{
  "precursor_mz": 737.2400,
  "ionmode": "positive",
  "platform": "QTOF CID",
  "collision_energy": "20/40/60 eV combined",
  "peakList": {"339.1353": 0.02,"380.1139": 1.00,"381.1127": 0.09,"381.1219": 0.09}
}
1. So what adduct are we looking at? [2M+Na]+
2. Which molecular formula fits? C19H20ClN3O2
3. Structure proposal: c1ccc(-c2ccc(Cl)c(C(=O)N3CCCC3C(=O)N(C)C)c2)nc1
